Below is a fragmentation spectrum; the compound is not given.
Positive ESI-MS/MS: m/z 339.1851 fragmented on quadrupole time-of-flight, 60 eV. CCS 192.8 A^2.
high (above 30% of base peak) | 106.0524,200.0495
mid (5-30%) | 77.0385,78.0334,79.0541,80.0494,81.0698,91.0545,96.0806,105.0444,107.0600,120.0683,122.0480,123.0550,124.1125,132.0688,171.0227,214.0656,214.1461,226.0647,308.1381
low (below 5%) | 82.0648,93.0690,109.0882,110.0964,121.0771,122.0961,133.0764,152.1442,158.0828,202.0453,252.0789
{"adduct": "[M+H]+", "neutral_mass": "338.1776", "precursor_ion": "C16H27N4O2S+", "fragments": "214.1461 C14H18N2+; 132.0688 C8H8N2+; 120.0683 C7H8N2+; 107.0600 C6H7N2+; 106.0524 C6H6N2+; 96.0806 C6H10N+; 80.0494 C5H6N+; 78.0334 C5H4N+", "formula": "C16H26N4O2S", "rdbe": "6", "groups": "tertiary amine, aniline nitrogen, sulfonamide, pyridine, piperidine", "smiles": "N1(c2ccc(S(=O)(=O)NC)cn2)CCC2(CCN(C)CC2)CC1", "name": "N-methyl-6-{9-methyl-3,9-diazaspiro[5.5]undecan-3-yl}pyridine-3-sulfonamide"}
